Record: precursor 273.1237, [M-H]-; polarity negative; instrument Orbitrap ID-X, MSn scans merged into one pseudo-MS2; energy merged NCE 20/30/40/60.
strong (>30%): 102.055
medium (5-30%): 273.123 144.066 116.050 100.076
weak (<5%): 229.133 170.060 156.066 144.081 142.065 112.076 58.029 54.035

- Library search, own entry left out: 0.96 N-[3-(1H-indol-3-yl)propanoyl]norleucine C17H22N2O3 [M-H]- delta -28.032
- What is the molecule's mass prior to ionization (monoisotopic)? 274.1317
- Candidate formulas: C10H19ClN6O (+0.3 ppm), C12H22ClF3O (-0.6 ppm), C9H19N6O2P (+1.0 ppm), C15H18N2O3 (-2.8 ppm), C8H15FN8O2 (+2.8 ppm); 10 CHNOPSFCl formulas within 5 ppm
- Formula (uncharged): C15H18N2O3
- Can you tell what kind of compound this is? Carboxylic acids and derivatives / Amino acids, peptides, and analogues
- Notes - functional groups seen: carboxylic acid, amide, benzene ring, indole
- Tentative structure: CCC(NC(=O)CCc1c[nH]c2ccccc12)C(=O)O
